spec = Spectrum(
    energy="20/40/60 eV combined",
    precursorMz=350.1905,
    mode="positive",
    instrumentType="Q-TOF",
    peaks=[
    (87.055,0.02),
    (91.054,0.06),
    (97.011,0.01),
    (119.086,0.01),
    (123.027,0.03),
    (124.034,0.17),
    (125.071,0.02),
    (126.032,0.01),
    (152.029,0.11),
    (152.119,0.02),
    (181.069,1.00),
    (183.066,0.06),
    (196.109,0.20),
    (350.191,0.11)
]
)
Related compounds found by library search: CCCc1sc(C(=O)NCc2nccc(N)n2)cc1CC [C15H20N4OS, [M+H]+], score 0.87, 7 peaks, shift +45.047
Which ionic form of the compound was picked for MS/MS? [M+H]+
What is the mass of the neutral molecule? 349.1824
Which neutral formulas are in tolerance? C18H27N3O2S (+2.4 ppm), C17H29ClFNO3 (+3.5 ppm), C13H27F4N3OS (+6.1 ppm), C10H26ClF2N7O2 (+7.9 ppm), C18H24FN3O3 (+8.7 ppm); 38 CHNOPSFCl formulas within 10 ppm
Molecular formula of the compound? C18H27N3O2S
How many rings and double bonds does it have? 7
What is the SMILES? C1CC(N2CCNC2=O)CCN1C(=O)c1cc(CC)c(CCC)s1
Exam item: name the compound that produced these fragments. 1-[1-(4-ethyl-5-propylthiophene-2-carbonyl)piperidin-4-yl]imidazolidin-2-one
